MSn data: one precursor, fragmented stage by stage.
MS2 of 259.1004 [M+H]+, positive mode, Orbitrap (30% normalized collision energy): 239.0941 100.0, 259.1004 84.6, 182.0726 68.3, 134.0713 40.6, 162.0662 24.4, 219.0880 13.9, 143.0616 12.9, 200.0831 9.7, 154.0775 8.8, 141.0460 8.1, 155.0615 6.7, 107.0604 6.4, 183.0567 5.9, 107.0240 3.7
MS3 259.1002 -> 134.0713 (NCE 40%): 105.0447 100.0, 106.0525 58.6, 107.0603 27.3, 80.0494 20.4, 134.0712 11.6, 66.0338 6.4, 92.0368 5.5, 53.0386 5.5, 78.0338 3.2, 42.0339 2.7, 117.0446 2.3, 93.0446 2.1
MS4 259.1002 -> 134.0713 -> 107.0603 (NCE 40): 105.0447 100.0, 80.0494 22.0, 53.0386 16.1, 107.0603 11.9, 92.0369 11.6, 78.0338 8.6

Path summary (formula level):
C10H13F2N4O2+ -(C3H5F2NO2)-> C7H8N3+ -(CHN)-> C6H7N2+
Which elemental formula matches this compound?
C10H12F2N4O2
Compound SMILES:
Cn1c(NCC(C)(F)F)c(C#N)c(=O)n(C)c1=O
